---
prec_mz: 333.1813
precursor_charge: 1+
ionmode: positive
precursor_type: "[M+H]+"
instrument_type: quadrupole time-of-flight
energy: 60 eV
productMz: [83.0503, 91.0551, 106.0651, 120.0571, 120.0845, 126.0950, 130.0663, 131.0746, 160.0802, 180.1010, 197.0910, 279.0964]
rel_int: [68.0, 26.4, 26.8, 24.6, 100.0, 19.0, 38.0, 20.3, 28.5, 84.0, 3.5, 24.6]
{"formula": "C18H24N2O4", "smiles": "COC(=O)c1cc(NC(=O)C(C)NC(=O)C2CCC2)cc(C)c1C"}
